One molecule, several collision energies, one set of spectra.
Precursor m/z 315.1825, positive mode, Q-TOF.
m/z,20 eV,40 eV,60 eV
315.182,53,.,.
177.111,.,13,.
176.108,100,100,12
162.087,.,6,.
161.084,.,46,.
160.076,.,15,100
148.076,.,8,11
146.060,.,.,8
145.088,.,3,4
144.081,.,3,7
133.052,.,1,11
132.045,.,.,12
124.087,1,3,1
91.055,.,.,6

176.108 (C11H14NO+) rules the low-energy spectrum, and 160.076 (C10H10NO+) rules the high-energy one.
adduct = [M+H]+
fragments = 176.108 C11H14NO+; 161.084 C8H9N4+; 160.076 C10H10NO+; 148.076 C9H10NO+; 133.052 C6H5N4+; 132.045 C8H6NO+
formula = C17H22N4O2
smiles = C(C(=O)Nc1cc(C)nn1C)N1CCCc2cccc(OC)c21
